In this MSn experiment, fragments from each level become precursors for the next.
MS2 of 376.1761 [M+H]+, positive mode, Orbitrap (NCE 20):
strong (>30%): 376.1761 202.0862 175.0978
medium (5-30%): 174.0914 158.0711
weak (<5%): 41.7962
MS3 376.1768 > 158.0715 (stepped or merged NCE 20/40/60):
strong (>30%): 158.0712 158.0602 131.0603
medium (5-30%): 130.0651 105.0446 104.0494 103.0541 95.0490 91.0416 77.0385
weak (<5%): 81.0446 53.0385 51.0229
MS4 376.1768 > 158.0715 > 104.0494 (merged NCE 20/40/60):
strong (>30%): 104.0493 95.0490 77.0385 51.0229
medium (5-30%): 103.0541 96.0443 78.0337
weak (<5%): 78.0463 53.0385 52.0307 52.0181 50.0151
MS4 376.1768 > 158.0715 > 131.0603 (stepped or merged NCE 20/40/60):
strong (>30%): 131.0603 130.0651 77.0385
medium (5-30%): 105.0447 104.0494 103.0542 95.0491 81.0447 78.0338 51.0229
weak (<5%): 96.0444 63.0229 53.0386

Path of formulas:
C21H22N5O2+ -(C12H14N2O2)-> C9H8N3+ -(C2H2N2)-> C7H6N+
C21H22N5O2+ -(C12H14N2O2)-> C9H8N3+ -(CHN)-> C8H7N2+
What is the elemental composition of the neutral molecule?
C21H21N5O2
Any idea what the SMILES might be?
c1(CNC(=O)CCC2Cc3ccccc3NC2=O)ccc(-n2ccnc2)nc1
